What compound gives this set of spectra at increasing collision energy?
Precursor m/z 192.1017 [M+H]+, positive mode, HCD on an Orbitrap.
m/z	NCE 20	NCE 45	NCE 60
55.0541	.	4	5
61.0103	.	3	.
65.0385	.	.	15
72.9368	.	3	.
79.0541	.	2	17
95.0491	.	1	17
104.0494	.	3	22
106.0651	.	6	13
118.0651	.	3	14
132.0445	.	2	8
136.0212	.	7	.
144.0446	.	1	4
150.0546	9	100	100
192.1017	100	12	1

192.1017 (C11H14NO2+) rules the low-energy spectrum, and 150.0546 (C8H8NO2+) rules the high-energy one.
fragments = 150.0546 C8H8NO2+; 118.0651 C8H8N+; 106.0651 C7H8N+; 104.0494 C7H6N+; 95.0491 C6H7O+; 79.0541 C6H7+
formula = C11H13NO2
smiles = O=C(O)c1cccc(N2CCCC2)c1
